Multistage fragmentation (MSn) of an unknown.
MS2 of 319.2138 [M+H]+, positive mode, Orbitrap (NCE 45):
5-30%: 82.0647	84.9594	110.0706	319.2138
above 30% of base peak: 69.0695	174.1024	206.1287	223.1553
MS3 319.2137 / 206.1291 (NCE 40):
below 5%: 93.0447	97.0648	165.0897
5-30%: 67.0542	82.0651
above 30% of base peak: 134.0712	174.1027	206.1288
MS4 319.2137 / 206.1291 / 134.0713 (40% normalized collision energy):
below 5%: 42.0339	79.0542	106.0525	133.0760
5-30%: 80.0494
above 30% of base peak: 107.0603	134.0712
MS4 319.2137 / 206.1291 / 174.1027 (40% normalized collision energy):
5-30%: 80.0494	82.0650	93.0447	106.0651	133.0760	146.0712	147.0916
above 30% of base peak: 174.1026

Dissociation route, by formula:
C17H27N4O2+, minus C6H11NO gives C11H16N3O+, minus C4H8O gives C7H8N3+
C17H27N4O2+, minus C6H11NO gives C11H16N3O+, minus CH4O gives C10H12N3+
formula: C17H26N4O2
smiles: COC1CC(CNC(=O)C2CCCC2)N(c2cc(C)ncn2)C1
